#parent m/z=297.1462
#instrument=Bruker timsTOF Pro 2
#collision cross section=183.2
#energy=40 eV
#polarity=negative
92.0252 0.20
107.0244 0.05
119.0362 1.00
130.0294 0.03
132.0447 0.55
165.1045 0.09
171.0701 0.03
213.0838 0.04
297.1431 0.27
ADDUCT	[M-H]-
NEUTRAL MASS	298.1542
PRECURSOR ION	C15H17N6O-
FRAGMENTS	132.0447 C8H6NO-; 119.0362 C5H3N4-; 92.0252 C4H2N3-
FORMULA	C15H18N6O
SMILES	Cn1cc(C2OCCCC2CNc2cnc(C#N)cn2)cn1
